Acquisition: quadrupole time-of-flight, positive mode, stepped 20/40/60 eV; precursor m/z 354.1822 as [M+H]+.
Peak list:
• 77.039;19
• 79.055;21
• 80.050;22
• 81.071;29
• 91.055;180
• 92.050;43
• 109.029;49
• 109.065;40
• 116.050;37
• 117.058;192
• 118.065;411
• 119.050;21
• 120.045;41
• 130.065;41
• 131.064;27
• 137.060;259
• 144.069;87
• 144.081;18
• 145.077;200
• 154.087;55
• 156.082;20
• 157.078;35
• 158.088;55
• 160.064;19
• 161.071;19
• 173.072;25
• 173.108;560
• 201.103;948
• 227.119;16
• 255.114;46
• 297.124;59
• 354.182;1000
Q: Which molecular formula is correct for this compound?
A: C20H23N3O3
Q: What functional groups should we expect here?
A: amide; lactam; pyridine; furan
Q: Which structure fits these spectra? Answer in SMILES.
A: CC(C)c1ccoc1C(=O)NC1CC(=O)N(C2CC2)C1c1cccnc1
Q: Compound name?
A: N-[(2S,3R)-1-cyclopropyl-5-oxo-2-(pyridin-3-yl)pyrrolidin-3-yl]-3-(propan-2-yl)furan-2-carboxamide
